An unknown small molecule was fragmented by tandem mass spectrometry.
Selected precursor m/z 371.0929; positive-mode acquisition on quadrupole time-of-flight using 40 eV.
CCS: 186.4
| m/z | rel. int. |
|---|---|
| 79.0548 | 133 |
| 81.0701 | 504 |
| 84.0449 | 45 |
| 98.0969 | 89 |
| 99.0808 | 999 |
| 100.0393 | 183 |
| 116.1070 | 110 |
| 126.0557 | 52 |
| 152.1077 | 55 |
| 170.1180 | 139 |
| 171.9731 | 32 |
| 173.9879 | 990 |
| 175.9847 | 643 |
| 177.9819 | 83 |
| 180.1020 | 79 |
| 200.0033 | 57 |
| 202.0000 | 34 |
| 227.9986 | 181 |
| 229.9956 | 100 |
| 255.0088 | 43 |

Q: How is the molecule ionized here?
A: [M+H]+
Q: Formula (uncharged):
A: C17H20Cl2N2O3
Q: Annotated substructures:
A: amide, lactam, benzene ring, aryl chloride
Q: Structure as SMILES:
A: CC(NC(=O)C1CC(=O)N(c2cc(Cl)cc(Cl)c2)C1)C1CCCO1
